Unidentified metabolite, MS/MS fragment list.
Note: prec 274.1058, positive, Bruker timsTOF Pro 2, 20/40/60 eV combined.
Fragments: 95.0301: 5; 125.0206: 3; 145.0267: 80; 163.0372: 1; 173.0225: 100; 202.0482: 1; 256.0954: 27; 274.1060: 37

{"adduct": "[M+H]+", "formula": "C13H14F3NO2", "smiles": "O=C(c1cccc(C(F)(F)F)c1)N1CCC(O)CC1"}
